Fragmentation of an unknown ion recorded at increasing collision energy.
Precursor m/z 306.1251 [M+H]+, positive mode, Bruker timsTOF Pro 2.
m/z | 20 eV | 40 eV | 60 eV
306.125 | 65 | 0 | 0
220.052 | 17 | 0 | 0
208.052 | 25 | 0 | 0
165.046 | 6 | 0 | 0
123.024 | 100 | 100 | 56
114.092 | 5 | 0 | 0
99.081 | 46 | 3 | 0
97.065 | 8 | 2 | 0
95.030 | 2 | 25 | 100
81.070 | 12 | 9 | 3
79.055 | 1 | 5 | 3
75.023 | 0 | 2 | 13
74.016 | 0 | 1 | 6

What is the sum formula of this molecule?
C15H16FN3O3
Predicted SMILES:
CC(NC(=O)c1noc(-c2ccc(F)cc2)n1)C1CCOC1
